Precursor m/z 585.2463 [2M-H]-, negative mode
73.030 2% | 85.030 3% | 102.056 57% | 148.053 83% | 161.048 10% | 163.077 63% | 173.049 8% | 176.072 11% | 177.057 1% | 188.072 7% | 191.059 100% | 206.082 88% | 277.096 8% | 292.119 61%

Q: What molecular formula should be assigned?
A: C15H19NO5
Q: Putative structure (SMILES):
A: COc1ccc2c(c1)CC(C(=O)NCC(C)C(=O)O)CO2
Q: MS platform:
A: Bruker timsTOF Pro 2
Q: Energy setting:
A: 60 eV
Q: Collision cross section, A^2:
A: 230.2
